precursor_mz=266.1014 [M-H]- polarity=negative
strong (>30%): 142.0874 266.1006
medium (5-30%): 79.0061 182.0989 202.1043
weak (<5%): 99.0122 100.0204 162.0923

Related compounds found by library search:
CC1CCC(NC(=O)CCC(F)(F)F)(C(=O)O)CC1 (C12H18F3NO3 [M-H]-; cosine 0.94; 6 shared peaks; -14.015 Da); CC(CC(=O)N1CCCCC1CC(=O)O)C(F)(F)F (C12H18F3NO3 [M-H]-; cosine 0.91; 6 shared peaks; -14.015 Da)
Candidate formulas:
C11H16F3NO3 (+1.7 ppm), C9H13N7O3 (+2.6 ppm), C7H18N5O4P (-3.6 ppm), C11H19F2NO2S (-6.7 ppm); 14 CHNOPSFCl formulas within 10 ppm
What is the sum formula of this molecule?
C11H16F3NO3
Interpreted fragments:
202.1043 C10H14F2NO-; 142.0874 C7H12NO2-; 79.0061 C4HNO-
What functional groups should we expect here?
carboxylic acid; amide; piperidine; trifluoromethyl
Structure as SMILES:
CC1(C(=O)O)CCCN(C(=O)CCC(F)(F)F)C1
Common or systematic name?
3-methyl-1-(4,4,4-trifluorobutanoyl)piperidine-3-carboxylic acid
Instrument:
Bruker timsTOF Pro 2
CE:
20/40/60 eV combined
CCS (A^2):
155.6
